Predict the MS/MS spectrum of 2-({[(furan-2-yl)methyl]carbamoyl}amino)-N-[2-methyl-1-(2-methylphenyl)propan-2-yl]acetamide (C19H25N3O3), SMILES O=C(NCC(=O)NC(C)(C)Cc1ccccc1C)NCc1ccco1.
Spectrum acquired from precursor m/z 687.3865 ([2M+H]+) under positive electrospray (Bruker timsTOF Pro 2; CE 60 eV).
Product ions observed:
                 Mass    relative abundance
               75.055                   100
               81.033                    55
              101.035                    17
              105.070                    43
              119.086                     3
              147.117                    40
              153.066                     2
              181.062                    12
              221.165                    20
